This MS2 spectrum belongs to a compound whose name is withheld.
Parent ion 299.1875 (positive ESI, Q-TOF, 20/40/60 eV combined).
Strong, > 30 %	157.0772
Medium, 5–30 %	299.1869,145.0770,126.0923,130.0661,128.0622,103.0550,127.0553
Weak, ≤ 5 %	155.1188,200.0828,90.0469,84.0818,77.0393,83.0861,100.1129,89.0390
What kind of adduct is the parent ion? [M+H]+
Neutral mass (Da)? 298.1794
Best-matching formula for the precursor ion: C17H23N4O+
Identify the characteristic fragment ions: 77.0393 = phenyl
From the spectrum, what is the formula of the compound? C17H22N4O
Functional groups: urea, benzene ring, pyrrolidine, pyrazole
Deduced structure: CC1(C)CCCN1C(=O)NCc1ccc(-n2cccn2)cc1
